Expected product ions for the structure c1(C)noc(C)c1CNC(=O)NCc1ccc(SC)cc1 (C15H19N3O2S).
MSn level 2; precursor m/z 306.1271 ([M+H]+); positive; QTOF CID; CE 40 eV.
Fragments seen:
**high, >30%** 137.0426
**mid, 5-30%** 98.0612; 110.0610; 122.0192; 153.0665
**low, <5%** 121.0115
CCS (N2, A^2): 163.5
